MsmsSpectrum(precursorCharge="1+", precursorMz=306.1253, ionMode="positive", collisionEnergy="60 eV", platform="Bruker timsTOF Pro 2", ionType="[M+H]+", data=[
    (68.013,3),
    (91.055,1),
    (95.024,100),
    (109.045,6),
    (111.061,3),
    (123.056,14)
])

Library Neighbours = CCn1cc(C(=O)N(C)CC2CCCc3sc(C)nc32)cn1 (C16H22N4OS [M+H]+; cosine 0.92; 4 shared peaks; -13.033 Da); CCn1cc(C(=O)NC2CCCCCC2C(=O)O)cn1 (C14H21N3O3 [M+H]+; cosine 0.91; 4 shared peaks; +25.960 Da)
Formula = C15H16FN3O3
Fragments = 123.056 C6H7N2O+, 109.045 C7H6F+, 95.024 C4H3N2O+
Name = 2-[(1-ethyl-1H-pyrazol-4-yl)formamido]-2-(4-fluoro-3-methylphenyl)acetic acid
Smiles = c1(C(NC(=O)c2cnn(CC)c2)C(=O)O)ccc(F)c(C)c1
